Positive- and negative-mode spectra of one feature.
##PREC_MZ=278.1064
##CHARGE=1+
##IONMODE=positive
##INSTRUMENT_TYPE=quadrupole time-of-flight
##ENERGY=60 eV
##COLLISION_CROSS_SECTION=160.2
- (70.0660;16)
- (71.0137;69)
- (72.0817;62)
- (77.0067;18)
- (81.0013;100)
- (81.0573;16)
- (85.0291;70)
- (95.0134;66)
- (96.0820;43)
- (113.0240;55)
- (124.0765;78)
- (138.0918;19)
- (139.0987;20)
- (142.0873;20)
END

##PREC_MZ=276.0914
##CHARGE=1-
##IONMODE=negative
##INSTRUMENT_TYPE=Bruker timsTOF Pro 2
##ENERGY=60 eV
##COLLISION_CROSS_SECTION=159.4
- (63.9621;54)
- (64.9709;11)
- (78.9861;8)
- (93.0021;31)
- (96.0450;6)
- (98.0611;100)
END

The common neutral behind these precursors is 277.0991 from 278.1064 as [M+H]+, 277.0987 from 276.0914 as [M-H]-.
1. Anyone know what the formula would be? C11H19NO5S
2. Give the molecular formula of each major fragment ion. from the [M+H]+ precursor, 124.0765 C7H10NO+, 95.0134 C5H3O2+, 85.0291 C4H5O2+, 81.0013 CH5O2S+, 71.0137 C3H3O2+
3. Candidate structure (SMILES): CCS(=O)(=O)CC(C)N(C)C(=O)C1CC1C(=O)O
